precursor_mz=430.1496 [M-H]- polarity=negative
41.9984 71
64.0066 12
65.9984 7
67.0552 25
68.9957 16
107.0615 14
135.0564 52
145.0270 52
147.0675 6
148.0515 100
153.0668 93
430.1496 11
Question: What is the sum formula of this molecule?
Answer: C21H20F3N5O2
Question: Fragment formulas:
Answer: 148.0515 C7H6N3O-, 145.0270 C7H4F3-, 135.0564 C7H7N2O-, 68.9957 CF3-, 41.9984 CNO-
Question: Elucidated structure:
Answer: c1c(C(C)C)[nH]c(-n2nc(C3CC3)cc2NC(=O)c2ccccc2C(F)(F)F)nc1=O
Question: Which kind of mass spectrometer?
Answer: Orbitrap ID-X, MSn scans merged into one pseudo-MS2
Question: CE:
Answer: NCE 20/40/45/60 merged
